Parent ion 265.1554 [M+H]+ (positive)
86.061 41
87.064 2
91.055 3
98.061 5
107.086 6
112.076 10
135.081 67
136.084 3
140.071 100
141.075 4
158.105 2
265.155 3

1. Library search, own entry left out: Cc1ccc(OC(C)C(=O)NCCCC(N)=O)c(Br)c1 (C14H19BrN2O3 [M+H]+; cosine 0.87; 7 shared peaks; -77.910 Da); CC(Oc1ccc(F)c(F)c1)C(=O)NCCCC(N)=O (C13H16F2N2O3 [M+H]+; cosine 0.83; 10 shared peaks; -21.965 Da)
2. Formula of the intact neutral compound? C14H20N2O3
3. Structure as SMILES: Cc1ccc(OC(C)C(=O)NCCCC(N)=O)cc1
4. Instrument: Bruker timsTOF Pro 2
5. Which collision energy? 20 eV
